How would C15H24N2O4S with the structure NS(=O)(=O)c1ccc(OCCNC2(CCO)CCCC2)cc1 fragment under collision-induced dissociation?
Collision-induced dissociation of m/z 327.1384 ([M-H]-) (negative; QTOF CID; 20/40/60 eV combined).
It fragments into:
77.9661:18[NO2S-] 93.0352:11[C6H5O-] 107.0383:37 170.9989:7[C6H5NO3S-] 172.0077:94[C6H6NO3S-] 327.1383:100[C15H23N2O4S-]
CCS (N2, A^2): 176.4
